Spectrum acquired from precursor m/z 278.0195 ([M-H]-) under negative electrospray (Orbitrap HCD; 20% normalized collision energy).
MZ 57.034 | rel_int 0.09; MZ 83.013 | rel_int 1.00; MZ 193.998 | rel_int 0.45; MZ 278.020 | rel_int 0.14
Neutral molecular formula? C11H9ClF3NO2
Q: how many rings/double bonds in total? 6
Predicted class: Benzene and substituted derivatives / Trifluoromethylbenzenes
Structure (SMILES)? c1(NC(=O)CC(C)=O)ccc(Cl)c(C(F)(F)F)c1
Compound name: Fasentin
